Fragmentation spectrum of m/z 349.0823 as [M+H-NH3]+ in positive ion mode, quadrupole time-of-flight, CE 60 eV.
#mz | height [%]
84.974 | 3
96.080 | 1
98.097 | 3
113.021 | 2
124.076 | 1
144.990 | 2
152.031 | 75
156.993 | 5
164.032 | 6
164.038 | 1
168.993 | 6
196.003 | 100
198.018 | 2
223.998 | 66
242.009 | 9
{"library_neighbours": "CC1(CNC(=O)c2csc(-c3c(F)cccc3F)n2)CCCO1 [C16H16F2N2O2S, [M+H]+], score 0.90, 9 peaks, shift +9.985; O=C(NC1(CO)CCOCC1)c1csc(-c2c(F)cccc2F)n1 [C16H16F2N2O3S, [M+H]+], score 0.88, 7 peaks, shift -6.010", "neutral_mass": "365.1010", "candidate_formulas": "C13H20ClF4NO4 (-0.3 ppm), C17H17F2N3O2S (+1.7 ppm), C11H25ClNO8P (+2.6 ppm), C17H20FN3OS2 (-4.4 ppm), C14H19Cl2F2N5 (+8.3 ppm); 116 CHNOPSFCl formulas within 10 ppm", "formula": "C17H17F2N3O2S", "smiles": "n1c(C(=O)N(C)C2(C(N)=O)CCCC2)csc1-c1ccc(F)c(F)c1"}
